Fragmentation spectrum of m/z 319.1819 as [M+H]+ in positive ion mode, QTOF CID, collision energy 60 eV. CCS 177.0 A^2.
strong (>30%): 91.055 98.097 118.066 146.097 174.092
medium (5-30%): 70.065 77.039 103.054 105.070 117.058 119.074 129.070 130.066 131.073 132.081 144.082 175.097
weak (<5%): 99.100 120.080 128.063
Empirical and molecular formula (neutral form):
C18H23FN2O2
Compound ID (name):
1-{3-[2-(3-fluoro-3-methylpiperidin-1-yl)-2-oxoethyl]phenyl}pyrrolidin-2-one
Structure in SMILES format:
N1(c2cccc(CC(=O)N3CCCC(C)(F)C3)c2)CCCC1=O
